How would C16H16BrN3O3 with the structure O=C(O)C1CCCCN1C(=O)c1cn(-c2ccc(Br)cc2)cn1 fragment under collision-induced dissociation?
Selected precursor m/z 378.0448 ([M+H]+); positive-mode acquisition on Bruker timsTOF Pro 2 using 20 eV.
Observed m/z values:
mz: 84.082,248.966,266.977,332.040,378.046
height: 29.6,72.8,10.4,88.6,100.0
